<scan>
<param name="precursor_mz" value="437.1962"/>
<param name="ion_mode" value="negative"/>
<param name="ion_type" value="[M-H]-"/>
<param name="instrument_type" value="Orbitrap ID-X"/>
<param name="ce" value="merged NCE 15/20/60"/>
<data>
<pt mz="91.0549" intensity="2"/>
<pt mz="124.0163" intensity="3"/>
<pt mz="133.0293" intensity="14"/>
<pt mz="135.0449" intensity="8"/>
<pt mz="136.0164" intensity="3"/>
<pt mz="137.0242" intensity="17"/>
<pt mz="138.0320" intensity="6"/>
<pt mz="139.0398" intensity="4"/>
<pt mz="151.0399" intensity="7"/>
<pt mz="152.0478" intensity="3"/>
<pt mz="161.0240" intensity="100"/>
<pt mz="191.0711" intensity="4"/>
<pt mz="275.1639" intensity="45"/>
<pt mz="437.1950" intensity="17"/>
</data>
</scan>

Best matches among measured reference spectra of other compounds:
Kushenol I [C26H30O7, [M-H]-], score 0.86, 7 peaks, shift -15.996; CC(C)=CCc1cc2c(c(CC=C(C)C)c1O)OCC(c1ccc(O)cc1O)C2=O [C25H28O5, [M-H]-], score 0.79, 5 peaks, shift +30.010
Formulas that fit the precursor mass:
C21H30F4O5 (+1.2 ppm), C20H39O4PS2 (+1.7 ppm), C19H32F6O2S (+1.7 ppm), C26H30O6 (-1.7 ppm); 76 CHNOPSFCl formulas within 5 ppm
Elemental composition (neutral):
C26H30O6
Fragment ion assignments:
275.1639 C17H23O3-, 161.0240 C9H5O3-, 137.0242 C7H5O3-
Assigned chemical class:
Flavonoids / Flavans
Predicted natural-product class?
Shikimates and Phenylpropanoids > Flavonoids
What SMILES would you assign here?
C=C(C)C(CC=C(C)C)Cc1c(O)cc(OC)c2c1OC(c1ccc(O)cc1O)CC2=O
Name:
Kurarinone
Genus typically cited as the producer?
Sophora
